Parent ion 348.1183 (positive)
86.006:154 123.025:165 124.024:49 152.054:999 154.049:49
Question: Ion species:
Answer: [M+H]+
Question: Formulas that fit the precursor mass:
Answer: C13H21ClF3NO4 (-0.3 ppm), C11H17F4N3O5 (+1.7 ppm), C17H18FN3O2S (+1.9 ppm), C14H16F3N3O4 (+5.0 ppm), C10H19F2N3O8 (-8.6 ppm); 79 CHNOPSFCl formulas within 10 ppm
Question: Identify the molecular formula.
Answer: C17H18FN3O2S
Question: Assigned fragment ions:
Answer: 123.025 C7H4FO+, 86.006 C3H4NS+
Question: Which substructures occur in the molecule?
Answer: amide; benzene ring; thiazole; aryl fluoride
Question: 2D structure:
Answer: O=C(CNC(=O)c1cccc(F)c1)NC1(c2nccs2)CCCC1
Question: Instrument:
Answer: Bruker timsTOF Pro 2
Question: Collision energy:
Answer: 40 eV
Question: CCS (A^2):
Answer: 178.7
